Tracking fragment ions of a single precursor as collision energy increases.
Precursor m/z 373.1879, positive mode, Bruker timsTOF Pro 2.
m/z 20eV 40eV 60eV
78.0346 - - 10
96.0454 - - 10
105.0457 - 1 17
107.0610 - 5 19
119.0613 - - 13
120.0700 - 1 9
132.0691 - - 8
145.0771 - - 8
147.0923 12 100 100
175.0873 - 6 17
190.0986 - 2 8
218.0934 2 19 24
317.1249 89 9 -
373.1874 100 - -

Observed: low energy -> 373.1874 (C19H25N4O4+) base peak; high energy -> 147.0923 (C9H11N2+) base peak.
Q: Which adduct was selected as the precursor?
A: [M+H]+
Q: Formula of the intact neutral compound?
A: C19H24N4O4
Q: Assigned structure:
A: CC(C)(C)OCc1cc(C(=O)NC2CCCN(c3cccnc3)C2=O)no1
